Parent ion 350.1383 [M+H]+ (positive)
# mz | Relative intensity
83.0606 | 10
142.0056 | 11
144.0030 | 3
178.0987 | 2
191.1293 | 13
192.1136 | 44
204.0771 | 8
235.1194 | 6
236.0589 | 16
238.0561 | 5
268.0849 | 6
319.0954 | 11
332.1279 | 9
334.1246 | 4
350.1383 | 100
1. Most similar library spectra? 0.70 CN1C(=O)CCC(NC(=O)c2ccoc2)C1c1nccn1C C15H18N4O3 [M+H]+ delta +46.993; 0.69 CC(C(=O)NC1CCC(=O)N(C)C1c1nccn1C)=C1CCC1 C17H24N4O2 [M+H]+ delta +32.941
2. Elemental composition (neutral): C16H20ClN5O2
3. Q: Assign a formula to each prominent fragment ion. 319.0954 C15H16ClN4O2+; 236.0589 C11H11ClN3O+; 192.1136 C10H14N3O+; 191.1293 C10H15N4+; 142.0056 C6H5ClNO+
4. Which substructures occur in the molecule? amide, lactam, imidazole, aryl chloride
5. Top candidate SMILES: CN1C(=O)CCC(NC(=O)c2cc(Cl)cn2C)C1c1nccn1C
6. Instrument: Bruker timsTOF Pro 2
7. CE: 20 eV
8. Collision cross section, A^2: 185.4
